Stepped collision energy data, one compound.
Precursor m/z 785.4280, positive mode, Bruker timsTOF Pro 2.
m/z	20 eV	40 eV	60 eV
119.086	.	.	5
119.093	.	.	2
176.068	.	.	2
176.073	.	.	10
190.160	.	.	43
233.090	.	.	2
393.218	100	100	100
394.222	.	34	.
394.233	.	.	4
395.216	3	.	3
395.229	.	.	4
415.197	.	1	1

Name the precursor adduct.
[2M+H]+
Elemental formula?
C24H28N2O3
Annotation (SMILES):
c1(C2CCCN(C(=O)Cc3ccc(N4CCOC4=O)cc3)C2)ccc(CC)cc1
